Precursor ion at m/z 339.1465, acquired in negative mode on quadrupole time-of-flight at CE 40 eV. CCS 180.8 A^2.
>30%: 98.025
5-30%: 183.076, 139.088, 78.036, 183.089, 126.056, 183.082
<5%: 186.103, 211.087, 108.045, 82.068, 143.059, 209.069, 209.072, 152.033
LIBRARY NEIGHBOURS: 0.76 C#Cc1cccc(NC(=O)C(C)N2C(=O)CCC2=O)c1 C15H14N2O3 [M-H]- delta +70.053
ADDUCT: [M-H]-
CANDIDATE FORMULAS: C18H20N4O3 (+0.7 ppm), C17H24O7 (+4.6 ppm), C15H26F2O4S (+5.3 ppm), C8H21ClF4N8 (+7.0 ppm), C13H26FN2O5P (-7.5 ppm); 51 CHNOPSFCl formulas within 10 ppm
FORMULA: C18H20N4O3
FRAGMENTS: 183.076 C8H11N2O3-, 139.088 C7H11N2O-, 126.056 C6H8NO2-, 98.025 C4H4NO2-, 78.036 C5H4N-
RDBE: 11
SMILES: [nH]1nc(CN(C)C(=O)C(C)N2C(=O)CCC2=O)cc1-c1ccccc1
